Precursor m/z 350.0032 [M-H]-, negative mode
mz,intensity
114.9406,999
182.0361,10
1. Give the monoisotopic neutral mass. 351.0099
2. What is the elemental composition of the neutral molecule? C13H15Cl2NO4S
3. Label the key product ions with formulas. 114.9406 C4ClS-
4. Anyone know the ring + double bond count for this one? 6
5. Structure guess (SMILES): O=C(O)CCN(C(=O)c1cc(Cl)sc1Cl)C1CCOCC1
6. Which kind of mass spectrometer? Bruker timsTOF Pro 2
7. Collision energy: 40 eV
8. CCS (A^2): 177.4
